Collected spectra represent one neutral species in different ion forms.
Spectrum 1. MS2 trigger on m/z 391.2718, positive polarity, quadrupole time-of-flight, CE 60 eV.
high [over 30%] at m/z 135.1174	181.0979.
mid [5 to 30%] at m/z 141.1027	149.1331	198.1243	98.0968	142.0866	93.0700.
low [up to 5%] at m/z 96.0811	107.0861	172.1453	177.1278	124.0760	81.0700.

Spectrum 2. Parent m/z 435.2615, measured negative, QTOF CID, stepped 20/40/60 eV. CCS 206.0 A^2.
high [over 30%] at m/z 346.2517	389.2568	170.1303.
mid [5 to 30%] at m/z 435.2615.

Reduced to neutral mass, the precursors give 390.2645 from 391.2718 as [M+H]+; 390.2633 from 435.2615 as [M+HCOO]-.
Q: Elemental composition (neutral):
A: C21H34N4O3
Q: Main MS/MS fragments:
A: from the [M+H]+ precursor, 198.1243 C9H16N3O2+; 181.0979 C9H13N2O2+; 149.1331 C11H17+; 141.1027 C7H13N2O+; 135.1174 C10H15+
Q: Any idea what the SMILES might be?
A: NC(=O)N1CCCC(CNC(=O)CNC(=O)CC23CC4CC(CC(C4)C2)C3)C1
